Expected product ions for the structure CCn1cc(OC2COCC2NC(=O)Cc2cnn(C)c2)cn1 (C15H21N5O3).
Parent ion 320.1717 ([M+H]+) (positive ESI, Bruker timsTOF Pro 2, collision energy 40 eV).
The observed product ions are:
95.061 [100%] C5H7N2+
113.072 [33%] C5H9N2O+
123.056 [21%] C6H7N2O+
125.072 [12%] C6H9N2O+
151.087 [5%] C8H11N2O+
181.098 [9%] C9H13N2O2+
192.115 [9%] C10H14N3O+
198.125 [12%] C9H16N3O2+
